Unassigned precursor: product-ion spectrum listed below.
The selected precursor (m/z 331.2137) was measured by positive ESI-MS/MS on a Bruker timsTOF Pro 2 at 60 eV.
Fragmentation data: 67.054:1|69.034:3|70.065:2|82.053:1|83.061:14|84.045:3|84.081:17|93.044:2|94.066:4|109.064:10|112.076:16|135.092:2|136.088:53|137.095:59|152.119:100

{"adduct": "[M+H]+", "formula": "C18H26N4O2", "groups": "amide; piperidine; pyrimidine", "smiles": "Cc1cc(NC(=O)C2CCN(C(=O)C3CC3)CC2)nc(C(C)C)n1"}
